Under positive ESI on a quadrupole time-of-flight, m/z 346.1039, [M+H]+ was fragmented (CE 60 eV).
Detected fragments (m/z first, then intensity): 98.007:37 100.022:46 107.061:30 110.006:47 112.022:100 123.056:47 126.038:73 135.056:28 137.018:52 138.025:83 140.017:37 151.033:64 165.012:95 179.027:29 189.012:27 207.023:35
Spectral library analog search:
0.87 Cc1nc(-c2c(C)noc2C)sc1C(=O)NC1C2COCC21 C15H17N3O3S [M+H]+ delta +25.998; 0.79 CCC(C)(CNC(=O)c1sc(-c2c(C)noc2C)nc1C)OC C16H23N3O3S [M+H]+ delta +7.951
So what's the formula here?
C14H17F2N3O3S
Determine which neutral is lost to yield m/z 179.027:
C6H11F2NO2
What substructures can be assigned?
amide; alcohol; thiazole
Molecule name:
N-(4,4-difluoro-1-hydroxybutan-2-yl)-2-(3,5-dimethyl-1,2-oxazol-4-yl)-4-methyl-1,3-thiazole-5-carboxamide
Please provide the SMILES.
Cc1nc(-c2c(C)noc2C)sc1C(=O)NC(CO)CC(F)F
